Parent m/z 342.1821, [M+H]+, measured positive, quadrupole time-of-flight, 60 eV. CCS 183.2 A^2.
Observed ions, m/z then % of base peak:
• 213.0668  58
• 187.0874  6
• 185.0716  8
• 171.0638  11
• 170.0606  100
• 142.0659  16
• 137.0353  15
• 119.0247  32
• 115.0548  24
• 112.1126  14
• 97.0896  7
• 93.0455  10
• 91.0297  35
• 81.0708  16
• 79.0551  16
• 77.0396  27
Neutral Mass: 341.1739
Precursor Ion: C19H24N3O3+
Fragments: 213.0668 C12H9N2O2+, 170.0606 C11H8NO+, 119.0247 C6H3N2O+, 91.0297 C5H3N2+, 77.0396 C6H5+
Diagnostic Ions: 77.0396 = phenyl
Formula: C19H23N3O3
Rdbe: 10
Groups: alcohol, urea, benzene ring, pyridine
Smiles: c1ccc(Oc2ccccc2)nc1NC(=O)N(C)CC1(O)CCCC1
